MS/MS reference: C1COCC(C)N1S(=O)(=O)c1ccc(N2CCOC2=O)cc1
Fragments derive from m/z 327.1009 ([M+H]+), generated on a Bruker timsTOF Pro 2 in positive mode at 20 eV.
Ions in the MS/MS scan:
mz=100.0761 int=13 (C5H10NO+), mz=162.0557 int=10 (C9H8NO2+), mz=178.0502 int=10, mz=190.0615 int=7, mz=226.0177 int=100 (C9H8NO4S+), mz=228.0149 int=6, mz=269.0597 int=5 (C11H13N2O4S+), mz=327.1007 int=14 (C14H19N2O5S+)
Collision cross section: 172.3
